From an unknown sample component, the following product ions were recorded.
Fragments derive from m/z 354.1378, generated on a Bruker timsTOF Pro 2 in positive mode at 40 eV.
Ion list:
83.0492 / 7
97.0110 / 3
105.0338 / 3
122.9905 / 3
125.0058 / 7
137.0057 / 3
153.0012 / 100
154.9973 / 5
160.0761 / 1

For [M+H]+ the neutral molecule weighs 354.1378 - 1.0073 = 353.1305.
For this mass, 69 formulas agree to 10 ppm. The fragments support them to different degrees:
C10H21ClFN9S -2.3 ppm, 94%
C17H23NO5S +2.3 ppm, 100%
C9H18F2N9O2P +4.6 ppm, 87%
C15H20FN5O2S -4.7 ppm, 100%
C11H24N5O4PS +5.3 ppm, 99%
Result: C17H23NO5S (+2.3 ppm, RDBE 7). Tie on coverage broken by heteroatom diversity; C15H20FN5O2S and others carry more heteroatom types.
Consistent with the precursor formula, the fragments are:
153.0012 C7H5O2S+, loss of C10H19NO3
137.0057 C7H5OS+, loss of C10H19NO4
125.0058 C6H5OS+, loss of C11H19NO4
122.9905 C6H3OS+, loss of C11H21NO4
97.0110 C5H5S+, loss of C12H19NO5
83.0492 C5H7O+, loss of C12H17NO4S
Rough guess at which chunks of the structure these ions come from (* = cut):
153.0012 *C(=O)c1ccc(S(*)=O)cc1
125.0058 *c1ccc(S(*)=O)cc1
122.9905 *c1ccc(S(*)=O)cc1
83.0492 *C1CCOCC1
Answer: 2-[N-(oxan-4-yl)-1-[4-(propane-2-sulfinyl)phenyl]formamido]acetic acid; C17H23NO5S; CC(C)S(=O)c1ccc(C(=O)N(CC(=O)O)C2CCOCC2)cc1
